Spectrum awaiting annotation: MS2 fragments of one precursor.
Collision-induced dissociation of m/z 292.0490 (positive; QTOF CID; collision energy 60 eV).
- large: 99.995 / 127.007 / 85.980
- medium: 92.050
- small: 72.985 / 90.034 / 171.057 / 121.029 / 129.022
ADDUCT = [M+H]+
NEUTRAL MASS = 291.0411
PRECURSOR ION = C13H11ClN3O3+
FRAGMENTS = 127.007 C5H4ClN2+, 92.050 C6H6N+
FORMULA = C13H10ClN3O3
RDBE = 10
GROUPS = carboxylic acid; amide; benzene ring; pyrimidine; aryl chloride
SMILES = Cc1ncc(Cl)c(C(=O)Nc2cccc(C(=O)O)c2)n1
